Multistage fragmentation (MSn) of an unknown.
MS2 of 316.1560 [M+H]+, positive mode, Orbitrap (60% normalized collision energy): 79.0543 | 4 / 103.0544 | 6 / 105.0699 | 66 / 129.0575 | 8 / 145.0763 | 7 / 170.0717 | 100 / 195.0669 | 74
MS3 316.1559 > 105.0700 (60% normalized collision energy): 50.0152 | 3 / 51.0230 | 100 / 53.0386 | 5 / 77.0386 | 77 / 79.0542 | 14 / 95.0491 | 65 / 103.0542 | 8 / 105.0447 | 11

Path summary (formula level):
C19H18N5+ -(C11H9N5)-> C8H9+
Give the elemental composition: C19H17N5. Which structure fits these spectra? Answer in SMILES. CC(N=C(NC#N)Nc1cccc2ncccc12)c1ccccc1.
